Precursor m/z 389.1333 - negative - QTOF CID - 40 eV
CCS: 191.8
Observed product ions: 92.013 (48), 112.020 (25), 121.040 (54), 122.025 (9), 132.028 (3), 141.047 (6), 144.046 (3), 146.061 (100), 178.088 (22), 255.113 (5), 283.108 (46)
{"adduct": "[M+HCOO]-", "neutral_mass": "344.1348", "precursor_ion": "C17H20F3N2O5-", "fragments": "283.108 C16H15N2O3-; 146.061 C9H8NO-; 121.040 C6H5N2O-; 112.020 C5H3FNO-; 92.013 C5H2NO-", "formula": "C16H19F3N2O3", "groups": "amide, methoxy, benzene ring, pyrrolidine, trifluoromethyl", "smiles": "COc1ccccc1CCC(=O)N1CC(C(N)=O)C(C(F)(F)F)C1"}
